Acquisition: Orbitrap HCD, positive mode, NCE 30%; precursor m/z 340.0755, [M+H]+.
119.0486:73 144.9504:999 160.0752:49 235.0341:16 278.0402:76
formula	C16H18ClNO3S
fragments	278.0402 C14H13ClNOS+, 160.0752 C10H10NO+, 144.9504 C5H2ClOS+, 119.0486 C8H7O+
smiles	Cc1ccc(C(CNC(=O)c2ccc(Cl)s2)OCCO)cc1
